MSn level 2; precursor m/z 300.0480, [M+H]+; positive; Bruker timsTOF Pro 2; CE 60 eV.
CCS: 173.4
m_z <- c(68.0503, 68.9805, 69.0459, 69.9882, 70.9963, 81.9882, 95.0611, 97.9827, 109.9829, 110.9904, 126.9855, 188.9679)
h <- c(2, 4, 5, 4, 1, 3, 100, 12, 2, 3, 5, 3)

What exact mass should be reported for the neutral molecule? 299.0398. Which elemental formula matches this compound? C11H13N3O3S2. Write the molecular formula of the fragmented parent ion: C11H14N3O3S2+. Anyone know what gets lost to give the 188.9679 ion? C5H9N3. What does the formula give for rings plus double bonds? 7. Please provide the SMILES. CC(NC(=O)c1ccc(S(C)(=O)=O)s1)c1ncc[nH]1.
